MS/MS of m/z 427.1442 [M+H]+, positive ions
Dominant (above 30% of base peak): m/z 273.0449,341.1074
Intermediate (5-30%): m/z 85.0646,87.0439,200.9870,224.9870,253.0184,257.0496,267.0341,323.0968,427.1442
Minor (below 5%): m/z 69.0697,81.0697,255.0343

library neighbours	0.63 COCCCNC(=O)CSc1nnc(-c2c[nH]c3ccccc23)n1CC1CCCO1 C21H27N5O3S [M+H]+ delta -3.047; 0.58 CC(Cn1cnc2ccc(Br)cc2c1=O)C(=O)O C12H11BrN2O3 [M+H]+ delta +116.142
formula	C22H28Cl2O4
precursor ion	C22H29Cl2O4+
smiles	CCCCC1(C2CCCC2)Cc2cc(OCCCC(=O)O)c(Cl)c(Cl)c2C1=O
name	DCPIB
instrument	Orbitrap ID-X
collision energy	NCE 20%
